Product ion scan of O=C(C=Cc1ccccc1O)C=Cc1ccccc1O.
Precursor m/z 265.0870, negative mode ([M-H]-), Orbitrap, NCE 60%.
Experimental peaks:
93.0341 (6, C6H5O-), 117.0342 (26, C8H5O-), 119.0498 (100, C8H7O-)
